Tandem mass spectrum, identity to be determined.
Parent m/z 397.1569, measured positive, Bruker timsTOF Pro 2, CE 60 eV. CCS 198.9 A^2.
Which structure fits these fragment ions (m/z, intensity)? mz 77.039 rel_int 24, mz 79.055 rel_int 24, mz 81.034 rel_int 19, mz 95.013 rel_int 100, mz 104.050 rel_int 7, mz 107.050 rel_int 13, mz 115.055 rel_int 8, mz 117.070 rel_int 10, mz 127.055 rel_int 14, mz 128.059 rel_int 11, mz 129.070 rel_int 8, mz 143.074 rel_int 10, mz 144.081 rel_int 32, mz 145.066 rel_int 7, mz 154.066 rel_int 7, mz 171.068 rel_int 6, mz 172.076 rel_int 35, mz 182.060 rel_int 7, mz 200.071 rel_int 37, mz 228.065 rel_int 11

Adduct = [M+H]+
Formula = C22H21FN2O4
Smiles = CCCOc1cc(F)ccc1NC(=O)c1ccc(C)c(NC(=O)c2ccco2)c1
